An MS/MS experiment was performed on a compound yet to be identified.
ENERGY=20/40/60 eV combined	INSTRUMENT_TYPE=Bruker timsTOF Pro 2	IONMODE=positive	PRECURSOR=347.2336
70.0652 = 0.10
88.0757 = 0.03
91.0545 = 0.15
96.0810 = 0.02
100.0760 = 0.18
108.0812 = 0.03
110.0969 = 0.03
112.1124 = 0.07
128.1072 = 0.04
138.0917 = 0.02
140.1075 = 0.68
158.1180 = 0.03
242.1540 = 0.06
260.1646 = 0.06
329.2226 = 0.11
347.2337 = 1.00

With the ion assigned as [M+H]+, the free molecule has mass 347.2336 - 1.0073 = 346.2263.
20 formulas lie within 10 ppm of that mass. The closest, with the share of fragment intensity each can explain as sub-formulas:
C13H30N8OS 0.0 ppm, 95%
C20H30N2O3 +2.0 ppm, 100%
C14H31N6O2P +4.9 ppm, 100%
C13H27FN8O2 +6.4 ppm, 100%
Coverage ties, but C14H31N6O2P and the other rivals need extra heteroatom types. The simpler C20H30N2O3 is right (+2.0 ppm; RDBE 7).
Identify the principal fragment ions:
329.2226 C20H29N2O2+, loss of water (H2O)
260.1646 C16H22NO2+, loss of morpholine (C4H9NO)
140.1075 C8H14NO+, loss of C12H17NO2
112.1124 C7H14N+, loss of C13H17NO3
100.0760 C5H10NO+, loss of C15H21NO2; methylene-morpholinium
91.0545 C7H7+, loss of C13H24N2O3; benzyl/tropylium
70.0652 C4H8N+, loss of C16H23NO3
The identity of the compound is CC(O)(CNC(=O)CC1CC(c2ccccc2)C1)CN1CCOCC1, formula C20H30N2O3.
Similar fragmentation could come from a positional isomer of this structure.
